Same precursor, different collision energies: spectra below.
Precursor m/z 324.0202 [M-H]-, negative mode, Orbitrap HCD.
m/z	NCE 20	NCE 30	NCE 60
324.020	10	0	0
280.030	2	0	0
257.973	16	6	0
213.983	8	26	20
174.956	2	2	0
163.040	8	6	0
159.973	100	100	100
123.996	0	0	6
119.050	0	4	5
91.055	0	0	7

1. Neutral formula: C15H13Cl2NO3
2. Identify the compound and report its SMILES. O=C(O)C1C2C=CC(C2)C1C(=O)Nc1ccc(Cl)c(Cl)c1
